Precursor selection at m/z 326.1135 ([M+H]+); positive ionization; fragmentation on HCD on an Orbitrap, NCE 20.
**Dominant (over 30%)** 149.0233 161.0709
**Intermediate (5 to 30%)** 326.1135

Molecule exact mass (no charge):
325.1063
Assign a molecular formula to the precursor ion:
C17H16N3O4+
Ion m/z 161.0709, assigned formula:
C9H9N2O+
Which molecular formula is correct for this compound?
C17H15N3O4
Annotated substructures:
amide; benzene ring; furan; pyrazole
SMILES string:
Cn1nc(CNC(=O)c2ccc3c(c2)OCO3)cc1-c1ccco1
